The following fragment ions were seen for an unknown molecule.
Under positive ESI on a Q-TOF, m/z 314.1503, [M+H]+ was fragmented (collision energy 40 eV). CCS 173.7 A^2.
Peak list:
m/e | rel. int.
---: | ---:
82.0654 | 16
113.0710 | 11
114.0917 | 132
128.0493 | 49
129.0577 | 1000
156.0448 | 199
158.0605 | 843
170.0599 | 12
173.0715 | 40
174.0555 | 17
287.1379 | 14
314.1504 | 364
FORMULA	C17H19N3O3
SMILES	COCC1(C(N)=O)CCCN1C(=O)c1cccc2cnccc12
